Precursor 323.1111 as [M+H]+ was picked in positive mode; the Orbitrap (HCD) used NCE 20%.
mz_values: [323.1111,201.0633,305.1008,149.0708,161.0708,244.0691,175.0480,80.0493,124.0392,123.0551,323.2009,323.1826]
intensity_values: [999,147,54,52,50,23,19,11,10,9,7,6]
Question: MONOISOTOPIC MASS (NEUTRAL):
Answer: 322.1041
Question: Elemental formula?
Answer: C15H13F3N4O
Question: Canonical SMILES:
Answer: O=C(NC1CN(c2cc(C(F)(F)F)ccn2)C1)c1ccccn1
